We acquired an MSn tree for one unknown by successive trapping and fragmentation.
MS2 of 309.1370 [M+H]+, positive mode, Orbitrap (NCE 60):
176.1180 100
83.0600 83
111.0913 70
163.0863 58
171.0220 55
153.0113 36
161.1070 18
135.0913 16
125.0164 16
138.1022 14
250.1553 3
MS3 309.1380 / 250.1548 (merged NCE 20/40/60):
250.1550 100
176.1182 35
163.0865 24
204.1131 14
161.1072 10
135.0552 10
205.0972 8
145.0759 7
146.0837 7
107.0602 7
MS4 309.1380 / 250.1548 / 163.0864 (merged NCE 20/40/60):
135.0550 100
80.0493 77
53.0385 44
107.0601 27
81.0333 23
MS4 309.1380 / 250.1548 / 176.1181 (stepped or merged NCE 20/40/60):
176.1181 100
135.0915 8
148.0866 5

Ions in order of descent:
C14H21N4O2S+, minus CHNS gives C13H20N3O2+, minus C3H6O2 gives C10H14N3+
Suggest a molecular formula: C14H20N4O2S
Identified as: ethyl 4-(1-ethyl-3-methyl-1H-pyrazol-4-yl)-6-methyl-2-thioxo-1,2,3,4-tetrahydro-5-pyrimidinecarboxylate
Give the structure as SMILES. CCOC(=O)C1=C(C)NC(=S)NC1c1cn(CC)nc1C
